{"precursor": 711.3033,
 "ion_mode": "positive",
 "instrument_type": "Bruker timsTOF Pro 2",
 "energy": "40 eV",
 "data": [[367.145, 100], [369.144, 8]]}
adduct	[2M+Na]+
formula	C19H24N2O2S
precursor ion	C38H48N4NaO4S2+
